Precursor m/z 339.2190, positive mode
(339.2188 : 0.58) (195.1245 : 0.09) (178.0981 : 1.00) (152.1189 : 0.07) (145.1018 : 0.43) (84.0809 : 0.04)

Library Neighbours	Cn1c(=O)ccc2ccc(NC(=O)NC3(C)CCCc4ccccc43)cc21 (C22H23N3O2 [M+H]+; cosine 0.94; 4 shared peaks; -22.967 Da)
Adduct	[M+H]+
Candidate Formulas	C20H26N4O (+3.1 ppm), C19H30O5 (+7.1 ppm), C17H32F2O2S (+7.7 ppm); 23 CHNOPSFCl formulas within 10 ppm
Formula	C20H26N4O
Fragments	195.1245 C9H15N4O+; 178.0981 C9H12N3O+; 145.1018 C11H13+
Diagnostic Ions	84.0809 = tetrahydropyridinium (piperidine type)
Smiles	O=C(NCC1(Cc2ccccc2)CC1)N1CCC(n2cccn2)CC1
Instrument	Bruker timsTOF Pro 2
Collision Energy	20 eV
Ccs	178.2
